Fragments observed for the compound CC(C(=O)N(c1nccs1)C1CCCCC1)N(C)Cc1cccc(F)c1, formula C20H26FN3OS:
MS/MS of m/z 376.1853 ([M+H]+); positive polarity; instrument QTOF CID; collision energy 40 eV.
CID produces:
No.|m/z|相対強度
1|109.045|0.91
2|127.033|0.04
3|155.028|0.12
4|166.103|1.00
